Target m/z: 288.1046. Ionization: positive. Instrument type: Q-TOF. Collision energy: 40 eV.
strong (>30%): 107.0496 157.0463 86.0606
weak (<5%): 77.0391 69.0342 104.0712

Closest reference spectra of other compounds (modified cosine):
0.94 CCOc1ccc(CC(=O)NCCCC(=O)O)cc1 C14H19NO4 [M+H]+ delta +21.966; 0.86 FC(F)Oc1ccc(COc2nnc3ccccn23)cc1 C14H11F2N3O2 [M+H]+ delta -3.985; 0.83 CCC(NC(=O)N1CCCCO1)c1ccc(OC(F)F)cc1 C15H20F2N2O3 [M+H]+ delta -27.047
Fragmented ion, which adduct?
[M+H]+
Possible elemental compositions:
C13H15F2NO4 (+1.4 ppm), C11H17F4NOS (+2.2 ppm), C7H16F2N5O3P (+5.0 ppm), C11H15ClFN5O (+8.4 ppm); 32 CHNOPSFCl formulas within 10 ppm
Suggest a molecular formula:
C13H15F2NO4
Assign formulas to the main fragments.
157.0463 C8H7F2O+; 107.0496 C7H7O+; 86.0606 C4H8NO+; 77.0391 C6H5+
Which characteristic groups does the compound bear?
carboxylic acid, amide, benzene ring
Structure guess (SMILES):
CC(CNC(=O)Cc1ccc(OC(F)F)cc1)C(=O)O
